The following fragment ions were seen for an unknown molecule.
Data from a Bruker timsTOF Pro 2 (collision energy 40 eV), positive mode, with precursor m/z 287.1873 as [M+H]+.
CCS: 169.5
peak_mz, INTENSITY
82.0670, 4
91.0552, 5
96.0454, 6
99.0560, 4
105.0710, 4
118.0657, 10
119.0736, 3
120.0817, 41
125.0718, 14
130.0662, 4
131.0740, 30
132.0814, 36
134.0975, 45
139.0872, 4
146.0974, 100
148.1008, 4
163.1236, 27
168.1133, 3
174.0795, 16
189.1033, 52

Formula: C16H22N4O
Smiles: CN1CCN(C(=O)NC2C3CNCC32)Cc2ccccc21
Name: N-[(1R,5S,6R)-3-azabicyclo[3.1.0]hexan-6-yl]-1-methyl-2,3,4,5-tetrahydro-1H-1,4-benzodiazepine-4-carboxamide
